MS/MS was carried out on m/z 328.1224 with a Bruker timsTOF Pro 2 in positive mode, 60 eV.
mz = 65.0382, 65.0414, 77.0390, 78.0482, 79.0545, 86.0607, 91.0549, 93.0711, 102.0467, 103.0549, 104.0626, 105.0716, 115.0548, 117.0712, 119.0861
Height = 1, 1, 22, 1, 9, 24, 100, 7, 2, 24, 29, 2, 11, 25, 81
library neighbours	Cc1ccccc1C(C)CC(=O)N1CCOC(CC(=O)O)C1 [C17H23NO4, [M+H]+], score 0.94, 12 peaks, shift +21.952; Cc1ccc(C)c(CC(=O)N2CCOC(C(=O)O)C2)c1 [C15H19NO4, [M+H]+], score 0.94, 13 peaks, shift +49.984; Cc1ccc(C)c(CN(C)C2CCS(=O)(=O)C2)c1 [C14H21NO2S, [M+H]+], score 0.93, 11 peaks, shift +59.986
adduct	[M+H]+
neutral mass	327.1140
candidate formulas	C8H18F5N5OS (-0.3 ppm), C15H21NO5S (+3.3 ppm), C13H18FN5O2S (-4.3 ppm), C10H19F2N5O3S (-7.8 ppm); 46 CHNOPSFCl formulas within 10 ppm
formula	C15H21NO5S
precursor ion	C15H22NO5S+
diagnostic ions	77.0390 = phenyl
groups	carboxylic acid; sulfonamide; benzene ring; morpholine
smiles	Cc1cc(C)c(S(=O)(=O)N2CCOCC2CC(=O)O)c(C)c1
